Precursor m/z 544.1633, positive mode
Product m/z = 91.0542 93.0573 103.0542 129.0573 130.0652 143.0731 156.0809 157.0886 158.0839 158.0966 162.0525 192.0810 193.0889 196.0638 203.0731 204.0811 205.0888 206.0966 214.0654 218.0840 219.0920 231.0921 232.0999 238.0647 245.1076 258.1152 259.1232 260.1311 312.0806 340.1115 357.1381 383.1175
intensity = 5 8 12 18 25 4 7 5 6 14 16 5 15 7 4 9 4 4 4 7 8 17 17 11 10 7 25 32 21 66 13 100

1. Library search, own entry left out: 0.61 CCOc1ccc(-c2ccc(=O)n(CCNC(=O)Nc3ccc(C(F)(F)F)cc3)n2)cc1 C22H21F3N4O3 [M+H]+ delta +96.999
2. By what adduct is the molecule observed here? [M+H]+
3. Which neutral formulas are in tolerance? C26H24F3N5O3S (+1.5 ppm), C19H27F6NO10 (+3.9 ppm), C24H31Cl2N3O7 (+3.9 ppm); 258 CHNOPSFCl formulas within 5 ppm
4. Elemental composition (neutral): C26H24F3N5O3S
5. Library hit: PTUPB
6. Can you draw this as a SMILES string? NS(=O)(=O)c1ccc(-n2nc(CCCNC(=O)Nc3ccc(C(F)(F)F)cc3)cc2-c2ccccc2)cc1
7. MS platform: Orbitrap ID-X, MSn scans merged into one pseudo-MS2
8. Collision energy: NCE 20/30/40/60 merged
